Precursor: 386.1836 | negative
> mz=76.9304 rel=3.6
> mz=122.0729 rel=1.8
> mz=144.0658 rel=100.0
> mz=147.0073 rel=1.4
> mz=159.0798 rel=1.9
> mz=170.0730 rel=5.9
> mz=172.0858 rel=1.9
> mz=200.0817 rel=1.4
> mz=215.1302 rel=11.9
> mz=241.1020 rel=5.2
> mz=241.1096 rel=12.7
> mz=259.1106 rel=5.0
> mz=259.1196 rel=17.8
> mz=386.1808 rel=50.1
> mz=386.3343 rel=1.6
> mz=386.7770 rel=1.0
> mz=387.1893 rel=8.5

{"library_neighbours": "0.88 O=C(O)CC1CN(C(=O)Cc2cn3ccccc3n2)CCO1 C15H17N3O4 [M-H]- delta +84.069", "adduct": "[M-H]-", "candidate_formulas": "C19H25N5O4 (+0.6 ppm), C13H31Cl2N7O2 (-1.9 ppm), C13H26N9O3P (+3.2 ppm), C17H32F3NOS2 (+8.1 ppm), C16H35ClNO5P (-8.4 ppm); 70 CHNOPSFCl formulas within 10 ppm", "formula": "C19H25N5O4", "fragments": "241.1096 C13H13N4O-, 215.1302 C12H15N4-, 170.0730 C10H8N3-, 144.0658 C6H10NO3-", "smiles": "Cc1cc(C)nc(-n2nc(C)c(CC(=O)N3CCOC(CC(=O)O)C3)c2C)n1", "instrument": "Bruker timsTOF Pro 2", "collision_energy": "stepped 20/40/60 eV", "ccs": "210.6"}
